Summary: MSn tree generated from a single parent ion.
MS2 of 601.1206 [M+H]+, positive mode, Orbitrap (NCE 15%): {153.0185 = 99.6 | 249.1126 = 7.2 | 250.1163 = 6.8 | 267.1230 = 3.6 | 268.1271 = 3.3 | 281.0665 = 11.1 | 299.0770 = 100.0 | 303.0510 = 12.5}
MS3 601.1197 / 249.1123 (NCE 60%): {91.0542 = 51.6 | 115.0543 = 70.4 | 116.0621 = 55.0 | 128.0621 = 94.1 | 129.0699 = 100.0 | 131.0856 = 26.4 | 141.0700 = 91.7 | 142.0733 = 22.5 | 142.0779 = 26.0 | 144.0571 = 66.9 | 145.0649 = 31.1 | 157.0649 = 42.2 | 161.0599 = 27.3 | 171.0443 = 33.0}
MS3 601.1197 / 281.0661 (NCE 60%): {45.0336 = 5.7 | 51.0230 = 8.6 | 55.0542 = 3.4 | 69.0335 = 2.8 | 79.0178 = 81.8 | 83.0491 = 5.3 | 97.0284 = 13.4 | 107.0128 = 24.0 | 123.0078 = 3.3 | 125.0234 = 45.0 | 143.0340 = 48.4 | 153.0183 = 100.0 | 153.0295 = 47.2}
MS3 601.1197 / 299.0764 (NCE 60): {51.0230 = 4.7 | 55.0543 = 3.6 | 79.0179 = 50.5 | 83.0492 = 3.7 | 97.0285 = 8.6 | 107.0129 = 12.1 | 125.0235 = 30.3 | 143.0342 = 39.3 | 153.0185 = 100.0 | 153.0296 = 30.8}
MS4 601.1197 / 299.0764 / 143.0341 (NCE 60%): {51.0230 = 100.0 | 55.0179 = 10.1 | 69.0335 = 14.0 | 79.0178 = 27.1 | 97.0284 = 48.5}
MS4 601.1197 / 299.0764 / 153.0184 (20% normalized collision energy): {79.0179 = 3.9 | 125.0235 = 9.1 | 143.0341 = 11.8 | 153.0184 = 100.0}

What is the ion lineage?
C28H25O15+, minus C15H12O8 gives C13H13O7+
C28H25O15+, minus C15H10O7 gives C13H15O8+, minus C7H8O4 gives C6H7O4+
C28H25O15+, minus C15H10O7 gives C13H15O8+, minus C6H10O4 gives C7H5O4+
Proposed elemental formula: C28H24O15. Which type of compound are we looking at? Phenylpropanoids and polyketides > Flavonoids > Flavonoid glycosides. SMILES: CC1OC(Oc2c(-c3ccc(O)c(O)c3)oc3cc(O)cc(O)c3c2=O)C(O)C(OC(=O)c2cc(O)c(O)c(O)c2)C1O. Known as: 3''-Galloylquercitrin.
